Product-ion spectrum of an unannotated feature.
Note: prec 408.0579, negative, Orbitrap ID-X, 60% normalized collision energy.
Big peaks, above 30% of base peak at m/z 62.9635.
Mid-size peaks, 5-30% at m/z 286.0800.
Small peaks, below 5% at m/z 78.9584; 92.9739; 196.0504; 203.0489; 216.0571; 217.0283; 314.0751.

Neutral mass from [M-H]-: 408.0579 + 1.0073 = 409.0652 Da.
Of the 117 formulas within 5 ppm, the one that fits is C14H15F3N3O6P (+0.3 ppm, RDBE 8).
Annotated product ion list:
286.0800 C12H11F3N3O2-, loss of C2H3O4P
78.9584 O3P-, loss of C14H14F3N3O3; metaphosphate
62.9635 O2P-, loss of C14H14F3N3O4
Compound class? Organoheterocyclic compounds > Diazanaphthalenes > Benzodiazines
Thus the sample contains Fanapanel (C14H15F3N3O6P), drawn as O=c1[nH]c2cc(C(F)(F)F)c(N3CCOCC3)cc2n(CP(=O)(O)O)c1=O.
